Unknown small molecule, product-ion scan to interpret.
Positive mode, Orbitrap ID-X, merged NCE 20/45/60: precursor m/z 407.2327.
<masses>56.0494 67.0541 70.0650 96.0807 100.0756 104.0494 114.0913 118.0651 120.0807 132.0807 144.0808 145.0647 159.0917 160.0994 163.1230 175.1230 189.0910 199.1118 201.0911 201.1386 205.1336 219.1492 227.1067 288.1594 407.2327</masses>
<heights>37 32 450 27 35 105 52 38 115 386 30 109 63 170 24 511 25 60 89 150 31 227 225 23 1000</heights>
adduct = [M+H]+
neutral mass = 406.2256
precursor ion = C25H31N2O3+
fragments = 227.1067 C15H15O2+, 219.1492 C13H19N2O+, 175.1230 C11H15N2+, 132.0807 C9H10N+, 70.0650 C4H8N+
formula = C25H30N2O3
rdbe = 12
groups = alcohol; tertiary amine; aniline nitrogen; benzene ring; piperazine; furan
name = 1-(4-phenyl-1-piperazinyl)-3-(6,7,8,9-tetrahydrodibenzo[b,d]furan-2-yloxy)-2-propanol
smiles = C(O)(COc1ccc2oc3c(c2c1)CCCC3)CN1CCN(c2ccccc2)CC1
